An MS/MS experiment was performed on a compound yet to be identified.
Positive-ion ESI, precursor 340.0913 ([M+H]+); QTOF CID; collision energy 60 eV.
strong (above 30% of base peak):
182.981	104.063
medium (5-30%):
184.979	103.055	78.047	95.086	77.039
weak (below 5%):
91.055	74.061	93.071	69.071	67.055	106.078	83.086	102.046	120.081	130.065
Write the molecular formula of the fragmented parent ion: C16H23BrNO2+. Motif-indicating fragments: 91.055 = benzyl/tropylium; 77.039 = phenyl. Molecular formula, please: C16H22BrNO2. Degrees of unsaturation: 6. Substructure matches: amide; benzene ring; aryl bromide. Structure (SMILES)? Cc1ccc(CC(=O)NC2CCOC(C)(C)C2)c(Br)c1.
